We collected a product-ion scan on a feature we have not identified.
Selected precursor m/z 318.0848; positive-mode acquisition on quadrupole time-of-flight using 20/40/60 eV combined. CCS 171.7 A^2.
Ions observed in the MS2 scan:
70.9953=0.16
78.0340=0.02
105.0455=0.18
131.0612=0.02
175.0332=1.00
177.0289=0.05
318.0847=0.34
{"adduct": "[M+H]+", "formula": "C14H15N5S2", "smiles": "CC(C)c1nnc(NCc2csc(-c3ccccn3)n2)s1", "name": "5-(propan-2-yl)-N-{[2-(pyridin-2-yl)-1,3-thiazol-4-yl]methyl}-1,3,4-thiadiazol-2-amine"}
